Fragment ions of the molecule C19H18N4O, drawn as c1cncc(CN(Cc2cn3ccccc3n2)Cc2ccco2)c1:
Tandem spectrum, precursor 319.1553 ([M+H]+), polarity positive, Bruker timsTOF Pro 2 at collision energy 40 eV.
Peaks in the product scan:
strong (>30%): 81.0341 [C5H5O+] 131.0609 [C8H7N2+]
medium (5-30%): 105.0452 [C6H5N2+] 182.0842 [C12H10N2+] 183.0915 [C12H11N2+] 211.0868 [C13H11N2O+]
weak (<5%): 78.0347 [C5H4N+] 92.0501 [C6H6N+] 133.0756 [C8H9N2+] 181.0767 [C12H9N2+]
Collision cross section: 170.3
